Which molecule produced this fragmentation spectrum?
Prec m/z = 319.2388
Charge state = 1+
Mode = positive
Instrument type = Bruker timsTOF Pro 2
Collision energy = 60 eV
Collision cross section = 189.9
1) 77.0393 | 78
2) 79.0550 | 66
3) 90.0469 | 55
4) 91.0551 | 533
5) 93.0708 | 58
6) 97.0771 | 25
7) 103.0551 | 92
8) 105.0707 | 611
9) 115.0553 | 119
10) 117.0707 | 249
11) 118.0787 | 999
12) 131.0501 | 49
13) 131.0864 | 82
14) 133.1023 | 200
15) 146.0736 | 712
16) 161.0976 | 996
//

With [M+H]+ as the ion type, we get M = 319.2388 - 1.0073 = 318.2315.
10 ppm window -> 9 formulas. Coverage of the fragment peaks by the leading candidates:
C12H30N8S +0.3 ppm, 3%
C19H30N2O2 +2.5 ppm, 100%
C14H31ClN6 +5.2 ppm, 21%
C12H27FN8O +7.3 ppm, 39%
C14H28F2N6 -8.9 ppm, 24%
With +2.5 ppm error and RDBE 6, C19H30N2O2 fits the fragments better than the alternatives.
My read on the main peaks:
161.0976 C11H13O+, loss of C8H18N2O
146.0736 C10H10O+, loss of C9H21N2O
133.1023 C10H13+, loss of C9H18N2O2
118.0787 C9H10+, loss of C10H21N2O2
117.0707 C9H9+, loss of C10H22N2O2
Fragment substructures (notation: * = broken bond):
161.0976 *C(=O)c1ccc(C(C)(C)C)cc1
133.1023 *c1ccc(C(C)(C)C)cc1
Structure: CC(O)CN1CCN(C(=O)c2ccc(C(C)(C)C)cc2)C(C)C1 (C19H30N2O2).
Stereo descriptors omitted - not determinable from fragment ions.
